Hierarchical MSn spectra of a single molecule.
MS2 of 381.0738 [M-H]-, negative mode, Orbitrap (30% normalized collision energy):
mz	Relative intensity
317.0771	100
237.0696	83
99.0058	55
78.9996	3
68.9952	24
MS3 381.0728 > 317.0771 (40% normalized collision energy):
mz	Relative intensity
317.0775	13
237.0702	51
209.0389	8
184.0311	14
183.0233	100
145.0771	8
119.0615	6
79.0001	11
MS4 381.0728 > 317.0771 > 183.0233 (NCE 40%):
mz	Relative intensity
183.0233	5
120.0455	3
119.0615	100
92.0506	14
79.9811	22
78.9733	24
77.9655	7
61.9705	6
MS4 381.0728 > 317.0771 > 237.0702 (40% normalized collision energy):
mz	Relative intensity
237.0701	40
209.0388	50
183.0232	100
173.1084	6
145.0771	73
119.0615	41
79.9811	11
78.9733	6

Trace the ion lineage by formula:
C14H16F3N2O5S- -(CHFO2)-> C13H15F2N2O3S- -(C6H8F2O)-> C7H7N2O2S-
C14H16F3N2O5S- -(CHFO2)-> C13H15F2N2O3S- -(C2H2F2O)-> C11H13N2O2S-
Question: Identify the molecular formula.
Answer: C14H17F3N2O5S
Question: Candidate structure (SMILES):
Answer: NS(=O)(=O)c1ccc(N2CCCC(OCC(F)(F)F)C2)c(C(=O)O)c1
Question: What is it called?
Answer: 5-sulfamoyl-2-[3-(2,2,2-trifluoroethoxy)piperidin-1-yl]benzoic acid
